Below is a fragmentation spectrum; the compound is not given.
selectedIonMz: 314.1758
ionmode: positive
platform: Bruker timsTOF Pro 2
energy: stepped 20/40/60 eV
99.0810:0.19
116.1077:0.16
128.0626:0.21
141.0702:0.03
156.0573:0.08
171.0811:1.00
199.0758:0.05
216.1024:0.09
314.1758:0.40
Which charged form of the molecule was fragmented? [M+H]+. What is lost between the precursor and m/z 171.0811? C7H13NO2. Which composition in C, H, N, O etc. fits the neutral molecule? C19H23NO3. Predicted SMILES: COc1ccc2cccc(CC(=O)NC3(C)CCCOC3)c2c1.
